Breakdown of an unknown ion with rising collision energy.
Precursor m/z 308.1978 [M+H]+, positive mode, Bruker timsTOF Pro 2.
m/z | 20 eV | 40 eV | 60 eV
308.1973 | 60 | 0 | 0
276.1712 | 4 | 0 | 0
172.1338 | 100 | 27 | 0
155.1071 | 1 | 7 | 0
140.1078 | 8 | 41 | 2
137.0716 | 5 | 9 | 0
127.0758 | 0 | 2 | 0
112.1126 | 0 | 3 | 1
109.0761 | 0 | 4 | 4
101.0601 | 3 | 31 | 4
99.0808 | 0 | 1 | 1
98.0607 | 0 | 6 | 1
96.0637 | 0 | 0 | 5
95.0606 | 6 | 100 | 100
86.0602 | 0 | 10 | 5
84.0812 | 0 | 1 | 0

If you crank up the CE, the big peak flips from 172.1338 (C9H18NO2+) to 95.0606 (C5H7N2+).
{"fragments": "172.1338 C9H18NO2+; 140.1078 C8H14NO+; 101.0601 C5H9O2+; 95.0606 C5H7N2+", "formula": "C16H25N3O3", "smiles": "c1c(CCC(=O)N2CCC(C(=O)OC)C2C(C)C)cnn1C"}
